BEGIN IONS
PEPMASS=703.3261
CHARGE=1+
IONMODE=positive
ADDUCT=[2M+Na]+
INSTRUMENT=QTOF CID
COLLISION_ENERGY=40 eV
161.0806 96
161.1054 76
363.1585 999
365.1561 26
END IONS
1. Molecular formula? C14H24N6O2S
2. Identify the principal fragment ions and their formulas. 161.1054 C8H14N2Na+
3. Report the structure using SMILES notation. Cc1nn(C(C)C)c(C)c1S(=O)(=O)Nc1nc(C(C)C)nn1C
